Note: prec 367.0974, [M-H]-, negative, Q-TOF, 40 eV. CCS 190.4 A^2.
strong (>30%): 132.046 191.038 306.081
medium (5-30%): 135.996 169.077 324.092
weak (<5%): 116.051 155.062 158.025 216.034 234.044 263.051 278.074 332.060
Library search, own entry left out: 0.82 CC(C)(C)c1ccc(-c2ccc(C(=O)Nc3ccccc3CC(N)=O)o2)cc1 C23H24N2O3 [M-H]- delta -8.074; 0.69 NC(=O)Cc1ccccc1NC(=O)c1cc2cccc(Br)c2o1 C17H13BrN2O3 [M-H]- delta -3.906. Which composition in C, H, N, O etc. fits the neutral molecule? C19H17ClN4O2. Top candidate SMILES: Cc1c(C(=O)Nc2ccccc2CC(N)=O)n[nH]c1-c1ccc(Cl)cc1. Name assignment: N-[2-(carbamoylmethyl)phenyl]-5-(4-chlorophenyl)-4-methyl-1H-pyrazole-3-carboxamide.
